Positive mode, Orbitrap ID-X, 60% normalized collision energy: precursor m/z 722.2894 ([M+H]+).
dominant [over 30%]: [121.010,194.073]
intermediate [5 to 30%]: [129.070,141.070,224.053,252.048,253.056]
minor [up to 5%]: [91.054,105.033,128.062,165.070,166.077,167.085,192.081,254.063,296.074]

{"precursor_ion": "C41H44N3O7S+", "formula": "C41H43N3O7S", "rdbe": "22", "groups": "amide, alcohol, thioether, benzene ring", "smiles": "O=C(CCCCCCC(=O)Nc1ccc(C2OC(CSc3nc(-c4ccccc4)c(-c4ccccc4)o3)CC(c3ccc(CO)cc3)O2)cc1)NO", "name": "Tubacin"}
